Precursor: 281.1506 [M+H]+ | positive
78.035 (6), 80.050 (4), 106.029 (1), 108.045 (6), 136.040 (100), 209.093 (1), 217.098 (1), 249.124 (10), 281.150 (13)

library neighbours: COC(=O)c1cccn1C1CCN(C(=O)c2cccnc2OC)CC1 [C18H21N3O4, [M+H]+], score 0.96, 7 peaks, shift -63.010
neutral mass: 280.1423
candidate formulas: C11H21FN2O5 (-0.5 ppm), C14H26ClFS (+1.9 ppm), C14H20N2O4 (+3.6 ppm), C12H22F2N2OS (+4.4 ppm); 19 CHNOPSFCl formulas within 10 ppm
formula: C14H20N2O4
fragments: 249.124 C13H17N2O3+; 136.040 C7H6NO2+; 108.045 C6H6NO+; 80.050 C5H6N+; 78.035 C5H4N+
smiles: COCC1CC(OC)CN1C(=O)c1cccn(C)c1=O
name: 3-[(2S,4S)-4-methoxy-2-(methoxymethyl)pyrrolidine-1-carbonyl]-1-methyl-1,2-dihydropyridin-2-one
instrument: Bruker timsTOF Pro 2
collision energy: 20/40/60 eV combined
